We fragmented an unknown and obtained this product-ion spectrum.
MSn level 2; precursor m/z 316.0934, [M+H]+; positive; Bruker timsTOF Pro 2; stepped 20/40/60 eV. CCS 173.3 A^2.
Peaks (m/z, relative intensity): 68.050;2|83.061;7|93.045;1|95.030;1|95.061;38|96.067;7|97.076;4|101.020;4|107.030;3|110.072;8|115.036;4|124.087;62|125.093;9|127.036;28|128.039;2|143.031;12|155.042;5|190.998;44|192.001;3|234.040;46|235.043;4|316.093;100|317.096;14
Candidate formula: C13H15F2N3O2S
Report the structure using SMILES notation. O=S(=O)(c1cc(F)c(C)cc1F)N(C)Cc1cnn(C)c1
